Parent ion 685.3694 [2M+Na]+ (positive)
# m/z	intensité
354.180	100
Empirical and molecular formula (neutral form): C18H25N3O3. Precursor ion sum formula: C36H50N6NaO6+. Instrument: Bruker timsTOF Pro 2. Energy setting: 20 eV. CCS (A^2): 251.2.
